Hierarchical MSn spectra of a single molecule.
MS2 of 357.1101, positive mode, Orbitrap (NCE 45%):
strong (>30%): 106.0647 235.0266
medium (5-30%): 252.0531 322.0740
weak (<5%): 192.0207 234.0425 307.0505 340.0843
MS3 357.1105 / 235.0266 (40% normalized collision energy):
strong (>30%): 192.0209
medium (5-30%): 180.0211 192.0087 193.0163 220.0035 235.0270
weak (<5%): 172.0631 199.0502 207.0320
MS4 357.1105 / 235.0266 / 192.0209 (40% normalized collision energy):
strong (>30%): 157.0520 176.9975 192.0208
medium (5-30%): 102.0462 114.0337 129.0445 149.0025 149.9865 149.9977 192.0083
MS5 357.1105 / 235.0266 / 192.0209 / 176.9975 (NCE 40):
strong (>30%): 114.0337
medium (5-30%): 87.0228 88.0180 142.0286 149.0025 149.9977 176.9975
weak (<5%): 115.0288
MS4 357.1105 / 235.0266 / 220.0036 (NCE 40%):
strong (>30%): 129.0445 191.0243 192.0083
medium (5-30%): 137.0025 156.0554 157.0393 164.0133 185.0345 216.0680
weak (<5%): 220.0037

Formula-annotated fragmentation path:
C18H18ClN4O2+, minus C7H10N2 gives C11H8ClN2O2+, minus CHNO gives C10H7ClNO+, minus CH3 gives C9H4ClNO+
C18H18ClN4O2+, minus C7H10N2 gives C11H8ClN2O2+, minus CH3 gives C10H5ClN2O2+
{"adduct": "[M+H]+", "formula": "C18H17ClN4O2", "smiles": "C(C)(Nc1c(C(N)=O)cnc2cc(Cl)c(OC)cc12)c1ccccn1"}
